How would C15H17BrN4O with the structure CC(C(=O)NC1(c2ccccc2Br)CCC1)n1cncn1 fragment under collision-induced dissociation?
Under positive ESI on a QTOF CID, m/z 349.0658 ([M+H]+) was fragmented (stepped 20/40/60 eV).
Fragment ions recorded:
         Mass Intensity [%]           ion
       70.040            13       C2H4N3+
      115.055            21
      128.062            11        C10H8+
      129.070            60        C10H9+
      130.078           100       C10H10+
      141.075             9
      143.085             6
      208.996            13     C10H10Br+
      349.066            68  C15H18BrN4O+
CCS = 173.2
